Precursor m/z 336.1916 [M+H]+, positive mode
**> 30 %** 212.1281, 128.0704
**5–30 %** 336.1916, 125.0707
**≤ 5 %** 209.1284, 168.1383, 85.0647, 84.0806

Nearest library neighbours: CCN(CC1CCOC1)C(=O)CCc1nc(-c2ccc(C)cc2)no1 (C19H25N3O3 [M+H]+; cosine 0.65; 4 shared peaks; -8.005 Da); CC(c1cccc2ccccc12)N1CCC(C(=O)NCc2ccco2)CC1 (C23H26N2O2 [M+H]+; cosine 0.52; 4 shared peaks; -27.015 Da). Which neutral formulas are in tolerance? C17H25N3O4 (-0.5 ppm), C17H31ClFNS (-1.9 ppm), C11H26N7O3P (+2.5 ppm), C10H22F5N7 (-4.1 ppm); 14 CHNOPSFCl formulas within 5 ppm. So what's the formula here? C17H25N3O4. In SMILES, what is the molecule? Cc1cc(OC2CCCN(C(=O)OC3CCOCC3)C2)nc(C)n1. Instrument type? Orbitrap ID-X. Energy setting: 15% (normalized).
